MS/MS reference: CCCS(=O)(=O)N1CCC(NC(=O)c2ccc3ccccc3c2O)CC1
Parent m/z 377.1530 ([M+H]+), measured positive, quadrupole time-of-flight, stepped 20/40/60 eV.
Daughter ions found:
84.082(5.5); 115.055(19.9); 136.043(9.1); 143.050(20.1); 171.045(100.0)
190.090(17.3); 207.117(72.9); 377.153(4.2)
